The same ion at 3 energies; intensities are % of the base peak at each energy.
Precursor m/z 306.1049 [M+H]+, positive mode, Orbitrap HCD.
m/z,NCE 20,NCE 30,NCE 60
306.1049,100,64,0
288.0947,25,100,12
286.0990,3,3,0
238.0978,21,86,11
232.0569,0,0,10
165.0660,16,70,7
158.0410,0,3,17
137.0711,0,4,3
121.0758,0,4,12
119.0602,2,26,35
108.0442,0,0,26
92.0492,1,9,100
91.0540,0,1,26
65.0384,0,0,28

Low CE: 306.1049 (C15H14F2N3O2+) most intense. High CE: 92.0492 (C6H6N+) most intense.
1. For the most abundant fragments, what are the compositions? 288.0947 C15H12F2N3O+, 238.0978 C14H12N3O+, 158.0410 C7H6F2NO+, 121.0758 C7H9N2+, 119.0602 C7H7N2+, 108.0442 C6H6NO+, 92.0492 C6H6N+, 65.0384 C5H5+
2. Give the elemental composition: C15H13F2N3O2
3. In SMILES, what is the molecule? C1CCc2cc(C(=O)Nc3ccc(OC(F)F)cc3)nnc21
